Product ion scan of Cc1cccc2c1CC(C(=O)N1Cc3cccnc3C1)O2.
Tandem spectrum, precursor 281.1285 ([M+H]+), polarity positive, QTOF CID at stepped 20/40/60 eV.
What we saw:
# DOMINANT [30-100%]
105.0700 [C8H9+] 119.0608 [C7H7N2+] 121.0761 [C7H9N2+] 133.0652 [C9H9O+] 281.1288 [C17H17N2O2+]
# INTERMEDIATE [5-30%]
77.0386 [C6H5+] 79.0543 [C6H7+] 92.0495 [C6H6N+] 93.0569 [C6H7N+] 147.0558 [C8H7N2O+]
Ion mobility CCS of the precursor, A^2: 172.8
